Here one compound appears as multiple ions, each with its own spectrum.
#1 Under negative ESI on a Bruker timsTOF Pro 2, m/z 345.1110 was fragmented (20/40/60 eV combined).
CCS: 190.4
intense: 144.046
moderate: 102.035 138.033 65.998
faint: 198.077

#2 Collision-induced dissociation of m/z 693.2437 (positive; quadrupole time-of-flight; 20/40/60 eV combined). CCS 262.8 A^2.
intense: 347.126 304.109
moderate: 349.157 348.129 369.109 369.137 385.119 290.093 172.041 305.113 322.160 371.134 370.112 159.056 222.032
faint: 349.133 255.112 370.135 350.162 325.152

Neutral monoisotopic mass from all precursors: 346.1183 from 345.1110 as [M-H]-; 346.1182 from 693.2437 as [2M+H]+.
Molecular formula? C18H14N6O2
Which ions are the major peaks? from the [M-H]- precursor, 144.046 C9H6NO-, 102.035 C7H4N-, 65.998 C3NO-
Deduced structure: Cn1nnnc1-c1cccc(NC(=O)c2cc(-c3ccccc3)on2)c1
